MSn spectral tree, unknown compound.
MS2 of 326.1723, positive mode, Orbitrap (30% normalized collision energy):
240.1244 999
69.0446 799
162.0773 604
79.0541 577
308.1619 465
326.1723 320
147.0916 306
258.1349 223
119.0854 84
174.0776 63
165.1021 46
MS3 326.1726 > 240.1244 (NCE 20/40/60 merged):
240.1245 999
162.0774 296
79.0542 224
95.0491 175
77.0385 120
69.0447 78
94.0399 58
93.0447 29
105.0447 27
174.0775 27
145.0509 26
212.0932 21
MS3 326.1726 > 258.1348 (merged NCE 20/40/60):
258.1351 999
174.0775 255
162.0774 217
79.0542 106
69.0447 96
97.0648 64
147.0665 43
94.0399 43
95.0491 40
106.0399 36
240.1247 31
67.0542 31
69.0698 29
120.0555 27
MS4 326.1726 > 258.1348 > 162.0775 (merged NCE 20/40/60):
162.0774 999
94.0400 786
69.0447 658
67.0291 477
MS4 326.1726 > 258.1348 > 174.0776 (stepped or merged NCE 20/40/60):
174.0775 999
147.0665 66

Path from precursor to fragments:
C16H20N7O+ -(C3H6N2O)-> C13H14N5+
C16H20N7O+ -(C3H4N2)-> C13H16N5O+ -(C6H8O)-> C7H8N5+
C16H20N7O+ -(C3H4N2)-> C13H16N5O+ -(C5H8O)-> C8H8N5+
adduct: [M+H]+
formula: C16H19N7O
smiles: OC1CC(Cn2cccn2)CC1Nc1nccc(-n2ccnc2)n1
